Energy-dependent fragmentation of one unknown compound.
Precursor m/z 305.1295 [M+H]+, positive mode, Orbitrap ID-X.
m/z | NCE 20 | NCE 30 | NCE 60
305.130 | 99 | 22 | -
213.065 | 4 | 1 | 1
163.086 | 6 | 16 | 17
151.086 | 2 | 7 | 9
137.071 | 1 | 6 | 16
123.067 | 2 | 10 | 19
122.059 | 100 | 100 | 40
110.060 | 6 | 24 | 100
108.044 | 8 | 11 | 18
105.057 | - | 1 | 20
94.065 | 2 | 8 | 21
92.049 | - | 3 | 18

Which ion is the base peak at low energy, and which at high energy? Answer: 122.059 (C7H8NO+) and 110.060 (C6H8NO+), respectively.
What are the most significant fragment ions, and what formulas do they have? 163.086 C9H11N2O+, 137.071 C7H9N2O+, 123.067 C7H9NO+, 122.059 C7H8NO+, 110.060 C6H8NO+, 108.044 C6H6NO+, 105.057 C7H7N+, 94.065 C6H8N+
Elemental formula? C16H17FN2O3
Putative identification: 2-(4-FLUOROPHENOXY)-N-[(2-METHOXYPYRIDIN-3-YL)METHYL]-N-METHYLACETAMIDE
Which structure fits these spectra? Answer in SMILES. c1cc(F)ccc1OCC(=O)N(C)Cc1cccnc1OC
